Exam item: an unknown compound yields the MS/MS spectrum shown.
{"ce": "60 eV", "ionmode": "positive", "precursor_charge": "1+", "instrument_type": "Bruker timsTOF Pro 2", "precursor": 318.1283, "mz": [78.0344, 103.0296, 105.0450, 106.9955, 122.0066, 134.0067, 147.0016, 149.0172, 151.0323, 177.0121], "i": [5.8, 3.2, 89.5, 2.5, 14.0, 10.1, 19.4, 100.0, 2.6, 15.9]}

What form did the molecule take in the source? [M+H]+. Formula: C16H19N3O2S. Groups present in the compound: amide; aniline nitrogen; pyridine; morpholine; thiophene. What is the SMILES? c1ccc2c(N)c(C(=O)N3CCOCC3CC3CC3)sc2n1. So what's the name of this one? 2-[3-(cyclopropylmethyl)morpholine-4-carbonyl]thieno[2,3-b]pyridin-3-amine.
